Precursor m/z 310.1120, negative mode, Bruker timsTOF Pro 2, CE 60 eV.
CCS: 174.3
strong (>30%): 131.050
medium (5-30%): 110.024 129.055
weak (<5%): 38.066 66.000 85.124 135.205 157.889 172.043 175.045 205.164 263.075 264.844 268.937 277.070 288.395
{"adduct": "[M+HCOO]-", "formula": "C14H19NO2S", "fragments": "131.050 C9H7O-", "smiles": "Cc1ccc(CC(=O)NCC2(O)CCSC2)cc1", "name": "N-[(3-hydroxythiolan-3-yl)methyl]-2-(4-methylphenyl)acetamide"}
